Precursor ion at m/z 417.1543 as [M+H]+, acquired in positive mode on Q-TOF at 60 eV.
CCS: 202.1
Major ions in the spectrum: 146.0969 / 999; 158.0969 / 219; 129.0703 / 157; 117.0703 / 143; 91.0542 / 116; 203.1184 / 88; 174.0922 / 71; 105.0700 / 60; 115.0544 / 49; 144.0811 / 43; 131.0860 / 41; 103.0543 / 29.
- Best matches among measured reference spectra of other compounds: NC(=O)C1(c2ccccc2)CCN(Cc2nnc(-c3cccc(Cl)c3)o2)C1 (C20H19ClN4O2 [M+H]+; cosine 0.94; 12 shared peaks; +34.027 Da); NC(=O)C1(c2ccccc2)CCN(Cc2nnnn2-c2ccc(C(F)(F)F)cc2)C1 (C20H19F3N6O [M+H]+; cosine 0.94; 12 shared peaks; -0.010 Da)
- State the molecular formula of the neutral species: C21H19F3N4O2
- Write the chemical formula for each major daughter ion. 203.1184 C12H15N2O+, 158.0969 C11H12N+, 146.0969 C10H12N+, 129.0703 C10H9+, 117.0703 C9H9+, 115.0544 C9H7+, 105.0700 C8H9+, 91.0542 C7H7+
- What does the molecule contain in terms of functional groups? amide, tertiary amine, benzene ring, pyrrolidine, trifluoromethyl
- What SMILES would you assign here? NC(=O)C1(c2ccccc2)CCN(Cc2nc(-c3ccc(C(F)(F)F)cc3)no2)C1
